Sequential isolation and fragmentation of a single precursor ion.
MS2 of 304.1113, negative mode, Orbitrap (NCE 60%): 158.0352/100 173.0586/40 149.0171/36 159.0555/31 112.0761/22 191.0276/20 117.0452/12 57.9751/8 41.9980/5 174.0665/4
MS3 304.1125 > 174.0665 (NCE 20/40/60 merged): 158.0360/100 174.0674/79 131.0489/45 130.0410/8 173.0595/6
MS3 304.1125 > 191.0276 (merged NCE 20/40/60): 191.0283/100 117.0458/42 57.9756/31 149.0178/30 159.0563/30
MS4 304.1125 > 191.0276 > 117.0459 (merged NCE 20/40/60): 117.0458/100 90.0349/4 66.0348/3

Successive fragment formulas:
C15H18N3O2S- -(C6H11NO)-> C9H7N2OS- -(C2H2OS)-> C7H5N2-
Adduct: [M-H]-
Formula: C15H19N3O2S
Smiles: CC(=O)Nc1ccc(NC(=S)NC(=O)C2CCCC2)cc1
